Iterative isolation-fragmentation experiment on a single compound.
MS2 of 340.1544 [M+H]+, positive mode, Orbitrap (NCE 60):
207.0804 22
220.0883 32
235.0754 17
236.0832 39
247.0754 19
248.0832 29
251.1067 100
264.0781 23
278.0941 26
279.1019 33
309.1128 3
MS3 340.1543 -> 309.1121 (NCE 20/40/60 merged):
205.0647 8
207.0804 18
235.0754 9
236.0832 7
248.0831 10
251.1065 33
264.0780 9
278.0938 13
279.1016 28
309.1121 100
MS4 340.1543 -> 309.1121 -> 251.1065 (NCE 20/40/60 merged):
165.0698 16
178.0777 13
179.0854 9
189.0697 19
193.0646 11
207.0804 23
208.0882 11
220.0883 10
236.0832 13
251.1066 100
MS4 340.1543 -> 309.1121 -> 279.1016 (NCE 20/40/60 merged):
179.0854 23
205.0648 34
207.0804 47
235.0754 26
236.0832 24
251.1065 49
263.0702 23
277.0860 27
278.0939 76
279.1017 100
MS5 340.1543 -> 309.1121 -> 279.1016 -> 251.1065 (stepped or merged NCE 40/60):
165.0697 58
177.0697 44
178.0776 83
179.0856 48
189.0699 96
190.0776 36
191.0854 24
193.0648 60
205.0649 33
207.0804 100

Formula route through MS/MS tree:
C20H22NO4+ -(CH5N)-> C19H17O4+ -(C2H2O2)-> C17H15O2+
C20H22NO4+ -(CH5N)-> C19H17O4+ -(CH2O)-> C18H15O3+ -(CO)-> C17H15O2+
formula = C20H21NO4
class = Alkaloids and derivatives > Aporphines
name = L-dicentrine
smiles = COc1cc2c(cc1OC)-c1c3c(cc4c1C(C2)N(C)CC4)OCO3
